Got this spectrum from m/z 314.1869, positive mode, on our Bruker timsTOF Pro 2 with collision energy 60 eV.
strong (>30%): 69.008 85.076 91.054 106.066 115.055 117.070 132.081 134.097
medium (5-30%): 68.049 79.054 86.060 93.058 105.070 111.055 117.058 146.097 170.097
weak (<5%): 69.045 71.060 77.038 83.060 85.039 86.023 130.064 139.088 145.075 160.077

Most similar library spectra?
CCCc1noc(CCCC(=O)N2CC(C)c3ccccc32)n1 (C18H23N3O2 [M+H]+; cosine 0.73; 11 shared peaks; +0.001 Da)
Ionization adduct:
[M+H]+
Possible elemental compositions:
C12H29Cl2N5 (-1.2 ppm), C18H23N3O2 (+1.9 ppm), C8H24FN9OS (-3.9 ppm), C13H21F2N7 (-9.7 ppm); 26 CHNOPSFCl formulas within 10 ppm
Based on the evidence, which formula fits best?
C18H23N3O2
Peak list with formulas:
115.055 C9H7+, 106.066 C7H8N+, 85.076 C4H9N2+
Output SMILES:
CCCc1noc(CCCC(=O)Nc2ccc3c(c2)CCC3)n1
Which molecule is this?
N-(2,3-dihydro-1H-inden-5-yl)-4-(3-propyl-1,2,4-oxadiazol-5-yl)butanamide
